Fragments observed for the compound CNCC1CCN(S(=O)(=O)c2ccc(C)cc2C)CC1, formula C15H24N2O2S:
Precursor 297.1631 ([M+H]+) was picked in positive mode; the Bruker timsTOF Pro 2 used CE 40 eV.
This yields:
30-100% | 105.070
5-30% | 79.054 / 169.032 / 103.054 / 77.039
0-5% | 266.120 / 84.081 / 98.096
